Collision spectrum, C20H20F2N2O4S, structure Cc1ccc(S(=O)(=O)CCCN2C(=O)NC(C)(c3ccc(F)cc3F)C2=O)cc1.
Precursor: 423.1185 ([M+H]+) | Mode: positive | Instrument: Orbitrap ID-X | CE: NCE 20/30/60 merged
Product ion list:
267.094	100	C13H13F2N2O2+
182.041	38	C9H6F2NO+
219.093	30	C12H12FN2O+
139.035	27	C8H5F2+
168.062	26	C9H8F2N+
423.118	23	C20H21F2N2O4S+
156.062	20	C8H8F2N+
239.099	14	C12H13F2N2O+
127.035	12	C7H5F2+
309.090	11	C14H17N2O4S+
153.066	10	C7H9N2O2+
197.063	10	C10H13O2S+
191.062	6	C10H8FN2O+
196.093	6	C11H12F2N+
211.068	5	C10H9F2N2O+
184.057	4	C9H8F2NO+
